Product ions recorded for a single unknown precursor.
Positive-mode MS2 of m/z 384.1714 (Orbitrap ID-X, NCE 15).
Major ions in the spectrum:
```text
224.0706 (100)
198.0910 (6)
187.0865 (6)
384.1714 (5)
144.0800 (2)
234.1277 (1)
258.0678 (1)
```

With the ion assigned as [M+H]+, the free molecule has mass 384.1714 - 1.0073 = 383.1641.
Taking C24H21N3O2 from the 42 candidates at 5 ppm (+1.9 ppm error, RDBE 16).
Major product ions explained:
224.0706 C14H10NO2+, loss of C10H12N2
198.0910 C13H12NO+, loss of C11H10N2O
187.0865 C11H11N2O+, loss of C13H11NO
Record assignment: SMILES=O=C(NCCc1c[nH]c2ccccc12)c1cc2occc2n1Cc1ccccc1; formula=C24H21N3O2
